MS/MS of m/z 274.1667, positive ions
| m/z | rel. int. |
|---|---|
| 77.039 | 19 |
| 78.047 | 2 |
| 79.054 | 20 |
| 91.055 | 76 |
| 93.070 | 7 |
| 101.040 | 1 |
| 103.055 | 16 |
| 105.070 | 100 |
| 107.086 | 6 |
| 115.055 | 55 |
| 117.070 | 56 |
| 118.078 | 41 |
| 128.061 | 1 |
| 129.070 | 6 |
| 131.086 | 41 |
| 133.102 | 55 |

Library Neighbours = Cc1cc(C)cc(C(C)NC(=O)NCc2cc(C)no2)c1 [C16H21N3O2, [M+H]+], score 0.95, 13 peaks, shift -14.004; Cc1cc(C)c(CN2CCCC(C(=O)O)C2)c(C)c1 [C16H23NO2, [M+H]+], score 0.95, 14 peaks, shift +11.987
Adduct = [M+H]+
Candidate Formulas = C14H19N5O (+1.7 ppm), C11H20FN5O2 (-2.5 ppm), C13H24ClN3O (-5.0 ppm), C13H23NO5 (+6.6 ppm), C8H21F2N5O3 (-6.7 ppm); 9 CHNOPSFCl formulas within 10 ppm
Formula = C14H19N5O
Fragments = 133.102 C10H13+; 131.086 C10H11+; 118.078 C9H10+; 117.070 C9H9+; 115.055 C9H7+; 105.070 C8H9+; 91.055 C7H7+; 77.039 C6H5+
Groups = amide; benzene ring
Smiles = Cc1ccc(C(C)NC(=O)Cn2nnnc2C)cc1C
Instrument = Bruker timsTOF Pro 2
Collision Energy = 60 eV
Ccs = 176.2
